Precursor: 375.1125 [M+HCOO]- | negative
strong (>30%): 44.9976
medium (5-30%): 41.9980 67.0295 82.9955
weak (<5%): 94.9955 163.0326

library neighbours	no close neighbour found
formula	C16H18N4O2S
fragments	82.9955 C4H3S-, 67.0295 C3H3N2-, 41.9980 CNO-
diagnostic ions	41.9980 = cyanate
smiles	c1(CC(=O)NCC(c2cccs2)n2cccn2)c(C)noc1C
instrument	Orbitrap ID-X
collision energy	NCE 60
